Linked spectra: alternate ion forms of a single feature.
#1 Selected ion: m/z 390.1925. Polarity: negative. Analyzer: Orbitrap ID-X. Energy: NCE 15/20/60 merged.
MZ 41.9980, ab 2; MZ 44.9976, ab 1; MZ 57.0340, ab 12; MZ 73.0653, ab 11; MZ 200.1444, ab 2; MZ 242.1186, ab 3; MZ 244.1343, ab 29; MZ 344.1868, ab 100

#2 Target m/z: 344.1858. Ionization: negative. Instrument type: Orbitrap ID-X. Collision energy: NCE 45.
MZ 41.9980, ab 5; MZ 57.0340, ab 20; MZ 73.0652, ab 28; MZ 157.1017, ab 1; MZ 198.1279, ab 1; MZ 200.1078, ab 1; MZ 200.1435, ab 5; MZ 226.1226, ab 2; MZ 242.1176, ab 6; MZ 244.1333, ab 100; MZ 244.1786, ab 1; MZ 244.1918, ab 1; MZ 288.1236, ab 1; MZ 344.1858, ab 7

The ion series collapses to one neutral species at 345.1943 from 390.1925 as [M+HCOO]-; 345.1931 from 344.1858 as [M-H]-.
FORMULA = C20H27NO4
FRAGMENTS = from the [M+HCOO]- precursor, 344.1868 C20H26NO4-; 244.1343 C15H18NO2-; 73.0653 C4H9O-; 57.0340 C3H5O-
SMILES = CC(C)(C)OC(=O)N1CCC2(CC1)CC(CC(=O)O)c1ccccc12
